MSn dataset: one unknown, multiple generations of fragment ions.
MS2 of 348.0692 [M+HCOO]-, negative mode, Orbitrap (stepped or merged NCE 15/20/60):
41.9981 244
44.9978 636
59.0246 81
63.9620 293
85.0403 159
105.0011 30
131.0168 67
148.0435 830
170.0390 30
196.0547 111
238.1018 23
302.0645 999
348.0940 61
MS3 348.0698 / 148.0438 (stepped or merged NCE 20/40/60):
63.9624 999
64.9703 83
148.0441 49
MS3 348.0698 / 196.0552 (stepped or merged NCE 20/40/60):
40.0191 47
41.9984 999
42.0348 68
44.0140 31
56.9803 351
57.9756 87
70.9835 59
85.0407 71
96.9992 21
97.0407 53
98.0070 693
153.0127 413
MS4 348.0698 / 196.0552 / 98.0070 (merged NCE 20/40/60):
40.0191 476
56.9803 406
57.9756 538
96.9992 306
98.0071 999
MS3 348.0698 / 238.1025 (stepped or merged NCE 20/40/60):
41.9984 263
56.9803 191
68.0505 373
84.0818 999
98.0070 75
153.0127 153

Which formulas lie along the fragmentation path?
C12H18N3O5S2-, minus C7H8N2O3S gives C5H10NO2S-
C12H18N3O5S2-, minus C4H8O4S gives C8H10N3OS-, minus C4H6N2O gives C4H4NS-
C12H18N3O5S2-, minus CH2O4S gives C11H16N3OS-
- what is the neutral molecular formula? C11H17N3O3S2
- Annotation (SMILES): CC1CS(=O)(=O)CCN1C(=O)NCCc1nccs1
- Title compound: 3-methyl-1,1-dioxo-N-[2-(1,3-thiazol-2-yl)ethyl]-1lambda6-thiomorpholine-4-carboxamide
